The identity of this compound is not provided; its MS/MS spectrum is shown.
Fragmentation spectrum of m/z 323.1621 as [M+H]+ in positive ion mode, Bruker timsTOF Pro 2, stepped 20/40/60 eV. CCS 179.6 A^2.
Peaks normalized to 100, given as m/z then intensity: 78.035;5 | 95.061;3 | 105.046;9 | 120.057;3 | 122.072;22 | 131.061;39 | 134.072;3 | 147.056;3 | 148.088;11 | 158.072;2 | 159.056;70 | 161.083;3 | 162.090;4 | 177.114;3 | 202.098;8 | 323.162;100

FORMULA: C17H18N6O
SMILES: O=c1cc(CN2CCN(c3cnccn3)CC2)nc2ccccn12
NAME: 2-{[4-(pyrazin-2-yl)piperazin-1-yl]methyl}-4H-pyrido[1,2-a]pyrimidin-4-one
